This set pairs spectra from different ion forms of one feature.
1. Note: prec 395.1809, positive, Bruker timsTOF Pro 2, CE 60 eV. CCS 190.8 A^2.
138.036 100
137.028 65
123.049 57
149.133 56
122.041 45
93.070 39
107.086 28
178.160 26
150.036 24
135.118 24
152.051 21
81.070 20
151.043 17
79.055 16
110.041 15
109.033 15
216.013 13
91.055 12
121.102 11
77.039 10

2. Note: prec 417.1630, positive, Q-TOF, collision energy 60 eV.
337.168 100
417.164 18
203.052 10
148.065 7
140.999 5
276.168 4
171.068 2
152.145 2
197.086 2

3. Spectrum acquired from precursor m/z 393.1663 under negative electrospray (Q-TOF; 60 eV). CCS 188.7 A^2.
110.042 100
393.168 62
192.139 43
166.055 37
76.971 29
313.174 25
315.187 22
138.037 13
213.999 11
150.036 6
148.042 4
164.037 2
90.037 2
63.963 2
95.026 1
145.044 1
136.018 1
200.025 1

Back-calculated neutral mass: 394.1736 from 395.1809 as [M+H]+, 394.1738 from 417.1630 as [M+Na]+, 394.1736 from 393.1663 as [M-H]-.
formula	C20H27FN2O3S
fragments	from the [M+H]+ precursor, 152.051 C8H7FNO+; 150.036 C8H5FNO+; 138.036 C7H5FNO+; 122.041 C7H5FN+; 93.070 C7H9+
smiles	CN(CC12CC3CC(CC(C3)C1)C2)C(=O)c1cc(F)ccc1NS(C)(=O)=O
